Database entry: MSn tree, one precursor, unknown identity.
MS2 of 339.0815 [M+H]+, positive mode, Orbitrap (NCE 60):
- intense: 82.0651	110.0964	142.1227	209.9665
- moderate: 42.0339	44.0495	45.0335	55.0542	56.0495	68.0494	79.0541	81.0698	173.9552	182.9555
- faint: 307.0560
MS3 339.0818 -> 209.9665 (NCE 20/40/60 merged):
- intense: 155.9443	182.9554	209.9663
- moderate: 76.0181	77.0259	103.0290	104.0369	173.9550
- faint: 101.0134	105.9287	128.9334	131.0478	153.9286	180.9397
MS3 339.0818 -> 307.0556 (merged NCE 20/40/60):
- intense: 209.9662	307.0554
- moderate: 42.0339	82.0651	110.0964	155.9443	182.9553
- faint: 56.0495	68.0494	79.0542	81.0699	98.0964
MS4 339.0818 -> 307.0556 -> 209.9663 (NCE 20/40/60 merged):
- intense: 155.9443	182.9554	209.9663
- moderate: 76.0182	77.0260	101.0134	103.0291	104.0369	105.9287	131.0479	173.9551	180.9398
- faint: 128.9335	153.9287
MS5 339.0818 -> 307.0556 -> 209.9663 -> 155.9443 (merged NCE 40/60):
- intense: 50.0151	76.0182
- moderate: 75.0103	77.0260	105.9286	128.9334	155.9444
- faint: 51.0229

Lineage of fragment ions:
C14H20BrN4O+ -(C7H15NO)-> C7H5BrN3+
C14H20BrN4O+ -(CH4O)-> C13H16BrN4+ -(C6H11N)-> C7H5BrN3+ -(C2H2N2)-> C5H3BrN+
Give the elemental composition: C14H19BrN4O. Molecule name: 5-bromo-2-({[4-(methoxymethyl)piperidin-4-yl]methyl}amino)pyridine-3-carbonitrile. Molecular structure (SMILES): COCC1(CNc2ncc(Br)cc2C#N)CCNCC1.
